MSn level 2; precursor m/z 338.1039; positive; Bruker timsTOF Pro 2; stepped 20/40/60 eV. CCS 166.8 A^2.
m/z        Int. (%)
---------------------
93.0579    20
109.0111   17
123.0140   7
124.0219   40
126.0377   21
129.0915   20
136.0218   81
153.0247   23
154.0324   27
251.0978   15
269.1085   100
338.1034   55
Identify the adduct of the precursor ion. [M+H]+
Proposed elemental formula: C14H18F3NO3S
Structure, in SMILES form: S(=O)(c1ccccc1NCC1(CO)CCOCC1)C(F)(F)F
Common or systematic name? (4-{[(2-trifluoromethanesulfinylphenyl)amino]methyl}oxan-4-yl)methanol
